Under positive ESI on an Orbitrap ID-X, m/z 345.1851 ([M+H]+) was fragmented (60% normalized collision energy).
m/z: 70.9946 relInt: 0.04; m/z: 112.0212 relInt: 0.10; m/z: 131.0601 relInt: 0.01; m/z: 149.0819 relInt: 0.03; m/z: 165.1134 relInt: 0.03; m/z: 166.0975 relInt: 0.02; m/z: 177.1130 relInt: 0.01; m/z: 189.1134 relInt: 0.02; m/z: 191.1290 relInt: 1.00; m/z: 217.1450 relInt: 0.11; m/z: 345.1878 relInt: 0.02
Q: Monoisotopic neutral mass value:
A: 344.1783
Q: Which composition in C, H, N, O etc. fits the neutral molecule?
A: C17H24N6S
Q: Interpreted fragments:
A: 217.1450 C12H17N4+
Q: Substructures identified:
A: piperazine, pyrimidine
Q: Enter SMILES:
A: CC(C)(C)c1nc2c(c(N3CCN(c4cnsn4)CC3)n1)CCC2
